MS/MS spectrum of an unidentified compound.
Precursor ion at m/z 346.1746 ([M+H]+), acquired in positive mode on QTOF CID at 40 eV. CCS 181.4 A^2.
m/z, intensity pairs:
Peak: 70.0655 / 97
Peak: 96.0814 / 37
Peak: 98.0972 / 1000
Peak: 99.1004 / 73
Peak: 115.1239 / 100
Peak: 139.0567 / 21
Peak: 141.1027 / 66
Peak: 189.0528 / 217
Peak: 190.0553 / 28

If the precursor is [M+H]+, then M = 346.1746 - 1.0073 = 345.1673 Da.
There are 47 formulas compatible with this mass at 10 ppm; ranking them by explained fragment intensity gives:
C11H20FN9O3 0.0 ppm, 96%
C9H22F3N9S +0.7 ppm, 96%
C12H24N7O3P -1.5 ppm, 96%
C16H22F3N3O2 +2.6 ppm, 96%
C19H21F2N3O +6.0 ppm, 96%
Fragment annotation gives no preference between C16H22F3N3O2 and C11H20FN9O3; C16H22F3N3O2 is the formula (+2.6 ppm, RDBE 6).
Fragments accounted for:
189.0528 C9H8F3O+, loss of C7H15N3O
141.1027 C7H13N2O+, loss of C9H10F3NO
115.1239 C6H15N2+, loss of C10H8F3NO2
98.0972 C6H12N+, loss of C10H11F3N2O2
96.0814 C6H10N+, loss of C10H13F3N2O2
70.0655 C4H8N+, loss of C12H15F3N2O2
Fragment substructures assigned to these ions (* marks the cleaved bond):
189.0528 *C(c1ccc(OC)cc1)C(F)(F)F
141.1027 *C(=O)NC1CCN(C)CC1
115.1239 *NC1CCN(C)CC1
98.0972 *C1CCN(C)CC1
The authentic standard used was 1-(1-methylpiperidin-4-yl)-3-[2,2,2-trifluoro-1-(4-methoxyphenyl)ethyl]urea, C16H22F3N3O2, SMILES COc1ccc(C(NC(=O)NC2CCN(C)CC2)C(F)(F)F)cc1.
